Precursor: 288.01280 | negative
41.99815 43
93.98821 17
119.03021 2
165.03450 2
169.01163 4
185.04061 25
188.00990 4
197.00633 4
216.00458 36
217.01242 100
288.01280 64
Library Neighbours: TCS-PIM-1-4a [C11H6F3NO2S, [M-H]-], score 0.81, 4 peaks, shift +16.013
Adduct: [M-H]-
Candidate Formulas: C12H10F3NS2 (-2.1 ppm), C7H16NO5PS2 (-2.3 ppm), C14H8FNO3S (-2.8 ppm), C8H13ClFNO5S (+4.8 ppm); 26 CHNOPSFCl formulas within 5 ppm
Formula: C14H8FNO3S
Precursor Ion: C14H7FNO3S-
Diagnostic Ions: 41.99815 = cyanate
Class: Azolidines / Thiazolidines
Groups: imide; thioether; benzene ring; furan; aryl fluoride
Smiles: O=C1NC(=O)C(=Cc2ccc(-c3ccc(F)cc3)o2)S1
Instrument: Orbitrap ID-X, MSn scans merged into one pseudo-MS2
Collision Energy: stepped or merged NCE 20/30/40/60
